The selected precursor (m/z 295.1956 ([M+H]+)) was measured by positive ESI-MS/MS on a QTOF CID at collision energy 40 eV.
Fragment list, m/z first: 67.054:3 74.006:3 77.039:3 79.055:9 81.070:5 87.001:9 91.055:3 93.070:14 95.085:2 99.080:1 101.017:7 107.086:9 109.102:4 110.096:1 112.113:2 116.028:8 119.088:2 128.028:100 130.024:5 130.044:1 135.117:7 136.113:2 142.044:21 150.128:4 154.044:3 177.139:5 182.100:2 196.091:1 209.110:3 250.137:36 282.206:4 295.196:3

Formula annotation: C15H26N4S. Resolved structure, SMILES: Cc1nsc(N2CCC3(CCC(N(C)C)CC3)CC2)n1.
